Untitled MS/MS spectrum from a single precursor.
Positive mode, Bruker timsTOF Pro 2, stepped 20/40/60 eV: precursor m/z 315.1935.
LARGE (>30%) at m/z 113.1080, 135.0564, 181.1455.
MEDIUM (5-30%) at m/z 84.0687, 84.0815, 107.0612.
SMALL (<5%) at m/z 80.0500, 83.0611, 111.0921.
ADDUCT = [M+H]+
FORMULA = C16H22N6O
GROUPS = tertiary amine, urea, pyridine, piperazine, imidazole
SMILES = CCN1CCN(C(=O)Nc2cnccc2C)CC1c1ncc[nH]1
